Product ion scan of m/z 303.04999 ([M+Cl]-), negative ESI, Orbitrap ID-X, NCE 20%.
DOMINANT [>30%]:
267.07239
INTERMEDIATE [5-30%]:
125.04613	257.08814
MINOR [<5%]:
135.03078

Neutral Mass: 268.0808
Candidate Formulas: C10H12N4O5 (-0.7 ppm), C9H18FN2O2PS (-1.8 ppm), C10H18ClFN2OS (-2.4 ppm); 16 CHNOPSFCl formulas within 5 ppm
Formula: C10H12N4O5
Fragments: 267.07239 C10H11N4O5-
Neutral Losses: ClH (hydrogen chloride) to 267.07239
Smiles: C1(CO)OC(n2ncc3c(O)ncnc32)C(O)C1O
